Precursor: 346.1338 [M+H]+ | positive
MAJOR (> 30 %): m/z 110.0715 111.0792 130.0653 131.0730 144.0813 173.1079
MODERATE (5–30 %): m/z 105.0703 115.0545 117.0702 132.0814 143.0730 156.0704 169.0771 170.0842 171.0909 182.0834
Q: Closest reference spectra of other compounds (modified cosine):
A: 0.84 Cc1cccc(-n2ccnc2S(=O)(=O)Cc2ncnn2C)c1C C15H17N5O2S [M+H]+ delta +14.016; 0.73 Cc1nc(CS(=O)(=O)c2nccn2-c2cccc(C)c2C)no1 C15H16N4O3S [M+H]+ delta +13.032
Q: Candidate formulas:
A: C16H19N5O2S (+1.7 ppm), C18H20ClN3O2 (+6.1 ppm), C8H18ClF2N9O2 (+7.3 ppm); 67 CHNOPSFCl formulas within 10 ppm
Q: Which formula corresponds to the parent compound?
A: C16H19N5O2S
Q: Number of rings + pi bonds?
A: 10
Q: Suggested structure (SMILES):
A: Cc1ccc(C)c(-n2ccnc2S(=O)(=O)Cc2nnc(C)n2C)c1
Q: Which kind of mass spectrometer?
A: Bruker timsTOF Pro 2
Q: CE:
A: 60 eV
Q: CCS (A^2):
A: 179.0
